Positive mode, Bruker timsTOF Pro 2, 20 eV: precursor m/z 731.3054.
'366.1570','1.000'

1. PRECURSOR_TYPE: [2M+H]+
2. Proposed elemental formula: C19H19N5O3
3. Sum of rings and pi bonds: 13
